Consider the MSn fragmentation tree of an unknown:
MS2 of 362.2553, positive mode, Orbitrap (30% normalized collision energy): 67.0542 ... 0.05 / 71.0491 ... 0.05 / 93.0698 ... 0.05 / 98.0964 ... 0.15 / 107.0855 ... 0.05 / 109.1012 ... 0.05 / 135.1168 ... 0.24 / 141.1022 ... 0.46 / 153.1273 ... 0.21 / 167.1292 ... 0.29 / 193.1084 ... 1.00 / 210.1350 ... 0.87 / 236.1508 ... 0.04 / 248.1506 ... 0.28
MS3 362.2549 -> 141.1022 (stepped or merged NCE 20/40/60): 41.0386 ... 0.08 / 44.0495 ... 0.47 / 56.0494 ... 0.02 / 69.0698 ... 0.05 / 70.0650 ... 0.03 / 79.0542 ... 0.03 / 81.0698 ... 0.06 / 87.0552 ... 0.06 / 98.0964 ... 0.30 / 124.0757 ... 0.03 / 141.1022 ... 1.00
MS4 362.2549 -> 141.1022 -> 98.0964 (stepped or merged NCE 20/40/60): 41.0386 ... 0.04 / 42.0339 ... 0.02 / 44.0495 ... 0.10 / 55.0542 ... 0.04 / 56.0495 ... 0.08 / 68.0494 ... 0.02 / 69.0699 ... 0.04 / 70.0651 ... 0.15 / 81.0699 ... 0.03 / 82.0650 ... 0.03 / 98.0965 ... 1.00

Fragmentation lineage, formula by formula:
C19H32N5O2+ -(C12H19N3O)-> C7H13N2O+ -(CHNO)-> C6H12N+
Question: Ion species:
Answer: [M+H]+
Question: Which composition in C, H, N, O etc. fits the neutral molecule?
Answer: C19H31N5O2
Question: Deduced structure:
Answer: O=C(NC1CCOC2(CCCCC2)C1)N1CCCC(Cn2ccnn2)C1
Question: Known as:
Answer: N-{1-oxaspiro[5.5]undecan-4-yl}-3-[(1H-1,2,3-triazol-1-yl)methyl]piperidine-1-carboxamide
